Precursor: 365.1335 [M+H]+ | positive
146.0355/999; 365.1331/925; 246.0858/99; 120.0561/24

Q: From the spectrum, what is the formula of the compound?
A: C16H15F3N6O
Q: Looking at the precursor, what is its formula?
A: C16H16F3N6O+
Q: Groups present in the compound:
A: amide; piperidine; pyrazole; pyrimidine; trifluoromethyl
Q: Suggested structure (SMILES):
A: O=C(c1cnn2cccnc12)N1CCCC(c2cc(C(F)(F)F)[nH]n2)C1
Q: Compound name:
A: 1-{pyrazolo[1,5-a]pyrimidine-3-carbonyl}-3-[5-(trifluoromethyl)-1H-pyrazol-3-yl]piperidine
Q: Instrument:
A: Bruker timsTOF Pro 2
Q: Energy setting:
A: 20 eV
Q: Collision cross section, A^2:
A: 178.7
